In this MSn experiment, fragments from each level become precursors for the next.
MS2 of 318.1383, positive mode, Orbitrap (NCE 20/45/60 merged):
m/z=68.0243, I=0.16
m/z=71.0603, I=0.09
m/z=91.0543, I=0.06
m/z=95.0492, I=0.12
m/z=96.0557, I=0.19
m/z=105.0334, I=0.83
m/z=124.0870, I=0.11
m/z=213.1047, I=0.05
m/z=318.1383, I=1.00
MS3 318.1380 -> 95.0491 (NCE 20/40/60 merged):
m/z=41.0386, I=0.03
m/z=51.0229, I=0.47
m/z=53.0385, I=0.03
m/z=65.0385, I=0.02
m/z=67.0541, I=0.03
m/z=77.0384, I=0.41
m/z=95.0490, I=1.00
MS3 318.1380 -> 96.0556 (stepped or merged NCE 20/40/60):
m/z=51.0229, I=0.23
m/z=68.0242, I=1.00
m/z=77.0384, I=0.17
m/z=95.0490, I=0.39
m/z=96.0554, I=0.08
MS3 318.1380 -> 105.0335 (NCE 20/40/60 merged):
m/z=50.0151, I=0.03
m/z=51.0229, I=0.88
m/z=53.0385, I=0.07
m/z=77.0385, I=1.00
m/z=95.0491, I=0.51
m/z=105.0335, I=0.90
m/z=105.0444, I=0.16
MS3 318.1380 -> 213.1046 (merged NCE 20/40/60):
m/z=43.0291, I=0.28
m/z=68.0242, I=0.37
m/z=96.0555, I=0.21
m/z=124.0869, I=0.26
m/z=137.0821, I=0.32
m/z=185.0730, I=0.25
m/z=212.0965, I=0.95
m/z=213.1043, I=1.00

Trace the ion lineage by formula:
C15H20N5OS+ -(C8H15N5S)-> C7H5O+
1. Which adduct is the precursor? [M+H]+
2. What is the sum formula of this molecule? C15H19N5OS
3. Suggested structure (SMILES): CCNc1nc(NCC)nc(SCC(=O)c2ccccc2)n1
